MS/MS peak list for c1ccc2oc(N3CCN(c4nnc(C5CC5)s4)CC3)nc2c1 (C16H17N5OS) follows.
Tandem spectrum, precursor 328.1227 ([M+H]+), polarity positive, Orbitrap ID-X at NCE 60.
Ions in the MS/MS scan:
42.0338	99
56.0494	144
58.9948	197
67.0415	123
68.0493	289
71.9901	131
74.0057	208
84.9853	92
86.0057	80
91.0541	82
100.0214	133
101.0167	95
102.0245	187
120.0444	73
125.0167	390
134.0600	292
161.0710	999
168.0591	607
187.0867	153
194.0748	281
